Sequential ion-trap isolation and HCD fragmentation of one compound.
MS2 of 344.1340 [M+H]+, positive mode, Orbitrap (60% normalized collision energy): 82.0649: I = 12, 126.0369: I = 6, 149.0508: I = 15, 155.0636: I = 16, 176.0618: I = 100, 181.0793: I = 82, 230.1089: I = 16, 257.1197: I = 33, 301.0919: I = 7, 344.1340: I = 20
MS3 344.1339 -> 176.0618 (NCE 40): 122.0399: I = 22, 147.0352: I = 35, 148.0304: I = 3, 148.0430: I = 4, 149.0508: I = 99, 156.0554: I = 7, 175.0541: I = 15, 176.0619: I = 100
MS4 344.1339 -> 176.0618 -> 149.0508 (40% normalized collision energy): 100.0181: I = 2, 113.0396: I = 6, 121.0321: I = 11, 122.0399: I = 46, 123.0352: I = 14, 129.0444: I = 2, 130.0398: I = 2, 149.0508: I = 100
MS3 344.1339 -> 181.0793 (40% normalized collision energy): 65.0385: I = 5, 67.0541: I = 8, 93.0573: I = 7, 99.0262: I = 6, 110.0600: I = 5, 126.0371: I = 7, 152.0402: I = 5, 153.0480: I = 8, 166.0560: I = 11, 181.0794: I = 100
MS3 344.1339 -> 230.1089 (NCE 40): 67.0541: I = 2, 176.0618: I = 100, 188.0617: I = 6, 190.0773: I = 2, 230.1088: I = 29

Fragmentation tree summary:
C17H19FN5S+ -(C8H12N2S)-> C9H7FN3+ -(CHN)-> C8H6FN2+
C17H19FN5S+ -(C8H6FN3)-> C9H13N2S+
C17H19FN5S+ -(C4H6N2S)-> C13H13FN3+
Predicted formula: C17H18FN5S. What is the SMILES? CCc1nnc(C2CCN(c3ncnc4ccc(F)cc34)CC2)s1.
